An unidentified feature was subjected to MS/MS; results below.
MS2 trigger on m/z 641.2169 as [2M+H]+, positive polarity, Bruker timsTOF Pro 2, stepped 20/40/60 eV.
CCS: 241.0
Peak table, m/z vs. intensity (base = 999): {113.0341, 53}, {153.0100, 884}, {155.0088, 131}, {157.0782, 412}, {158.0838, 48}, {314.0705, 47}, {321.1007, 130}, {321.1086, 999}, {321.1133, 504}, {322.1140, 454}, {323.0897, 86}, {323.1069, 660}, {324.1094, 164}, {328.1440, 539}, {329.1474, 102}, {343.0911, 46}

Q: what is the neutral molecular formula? C15H17ClN4O2. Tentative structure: c1(C2CCCN(C(=O)c3ccc(C)cc3Cl)C2)nc(=O)[nH][nH]1.
